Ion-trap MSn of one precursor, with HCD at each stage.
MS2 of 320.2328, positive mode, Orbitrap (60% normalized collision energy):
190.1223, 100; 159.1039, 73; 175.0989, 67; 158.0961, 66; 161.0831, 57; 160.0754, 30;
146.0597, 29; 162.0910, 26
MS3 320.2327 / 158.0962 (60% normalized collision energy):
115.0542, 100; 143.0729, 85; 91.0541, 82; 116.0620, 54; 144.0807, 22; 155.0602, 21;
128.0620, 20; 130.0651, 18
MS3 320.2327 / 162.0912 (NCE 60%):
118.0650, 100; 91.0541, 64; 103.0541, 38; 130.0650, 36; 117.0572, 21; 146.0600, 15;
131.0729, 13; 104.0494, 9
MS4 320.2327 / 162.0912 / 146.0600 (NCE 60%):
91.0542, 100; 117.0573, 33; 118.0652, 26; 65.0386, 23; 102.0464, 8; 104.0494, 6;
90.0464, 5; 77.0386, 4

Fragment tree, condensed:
C18H30N3O2+, minus C7H18N2O2 gives C11H12N+
C18H30N3O2+, minus C8H18N2O gives C10H12NO+, minus CH4 gives C9H8NO+
{"adduct": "[M+H]+", "formula": "C18H29N3O2", "smiles": "COc1c(N)ccc2c1CCCC(N1CCN(CCO)CC1)C2"}
